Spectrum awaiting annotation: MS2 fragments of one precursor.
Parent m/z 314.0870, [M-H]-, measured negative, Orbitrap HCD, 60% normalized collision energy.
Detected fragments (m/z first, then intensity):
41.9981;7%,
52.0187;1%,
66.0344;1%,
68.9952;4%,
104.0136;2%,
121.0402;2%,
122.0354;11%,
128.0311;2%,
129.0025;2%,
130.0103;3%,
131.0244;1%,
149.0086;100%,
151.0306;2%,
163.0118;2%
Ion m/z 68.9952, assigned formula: CF3-. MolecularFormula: C12H12F3N5O2. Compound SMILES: Cc1cc(NC(=O)C(C)n2nc(C(F)(F)F)ccc2=O)n[nH]1.
